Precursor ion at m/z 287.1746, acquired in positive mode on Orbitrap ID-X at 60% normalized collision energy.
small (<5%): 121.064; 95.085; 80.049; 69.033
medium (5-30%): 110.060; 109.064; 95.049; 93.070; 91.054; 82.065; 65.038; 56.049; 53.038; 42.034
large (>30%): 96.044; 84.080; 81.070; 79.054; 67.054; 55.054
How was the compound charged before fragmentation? [M+H-H2O]+. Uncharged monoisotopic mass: 304.1787. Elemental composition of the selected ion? C17H23N2O2+. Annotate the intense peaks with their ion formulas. 96.044 C5H6NO+; 81.070 C6H9+; 67.054 C5H7+. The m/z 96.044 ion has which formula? C5H6NO+. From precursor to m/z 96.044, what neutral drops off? C12H17NO. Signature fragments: 84.080 = tetrahydropyridinium (piperidine type). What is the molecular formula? C17H24N2O3. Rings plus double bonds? 7. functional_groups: amide, alcohol, pyridine, piperidine. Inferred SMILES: CC(O)(CC(=O)N1CCC(Oc2ccccn2)CC1)C1CC1.
